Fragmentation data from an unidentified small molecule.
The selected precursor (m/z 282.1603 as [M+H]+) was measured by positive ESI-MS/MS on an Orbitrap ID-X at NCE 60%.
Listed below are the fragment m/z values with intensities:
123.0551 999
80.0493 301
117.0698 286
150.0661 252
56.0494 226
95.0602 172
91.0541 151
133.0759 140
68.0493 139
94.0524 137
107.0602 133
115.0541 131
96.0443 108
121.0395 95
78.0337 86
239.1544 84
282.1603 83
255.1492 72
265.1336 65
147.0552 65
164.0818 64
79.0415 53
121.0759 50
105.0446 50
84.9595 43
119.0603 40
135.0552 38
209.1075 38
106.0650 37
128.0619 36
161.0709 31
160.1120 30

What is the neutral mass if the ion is [M+H]+? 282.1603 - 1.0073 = 281.1530 Da.
Mass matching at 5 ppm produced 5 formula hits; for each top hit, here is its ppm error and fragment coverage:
C9H21ClFN7 -0.3 ppm, 20%
C17H19N3O +0.8 ppm, 99%
C7H17F2N9O +2.2 ppm, 46%
C9H23N5O3S +3.1 ppm, 10%
C14H20FN3O2 -3.3 ppm, 93%
Preferred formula C17H19N3O -- +0.8 ppm, RDBE 10, strongest fragment support.
Working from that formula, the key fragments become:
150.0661 C7H8N3O+, loss of C10H12
123.0551 C6H7N2O+, loss of C11H13N
117.0698 C9H9+, loss of C8H11N3O
95.0602 C5H7N2+, loss of C12H13NO
91.0541 C7H7+, loss of C10H13N3O; benzyl/tropylium
80.0493 C5H6N+, loss of C12H14N2O
56.0494 C3H6N+, loss of C14H14N2O
All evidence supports C17H19N3O with the connectivity NC(=O)c1cnccc1N1CCC(c2ccccc2)CC1.
